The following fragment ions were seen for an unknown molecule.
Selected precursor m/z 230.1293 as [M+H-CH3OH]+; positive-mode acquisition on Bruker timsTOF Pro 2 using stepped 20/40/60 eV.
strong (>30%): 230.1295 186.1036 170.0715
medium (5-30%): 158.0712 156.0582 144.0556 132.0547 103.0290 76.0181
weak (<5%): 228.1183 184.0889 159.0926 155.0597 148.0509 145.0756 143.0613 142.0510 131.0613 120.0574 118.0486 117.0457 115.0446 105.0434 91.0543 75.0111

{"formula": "C14H19N3O2", "groups": "methoxy; aniline nitrogen; nitrile; pyridine; morpholine", "smiles": "CC1(C)CN(c2cccc(C#N)n2)CC(COC)O1"}
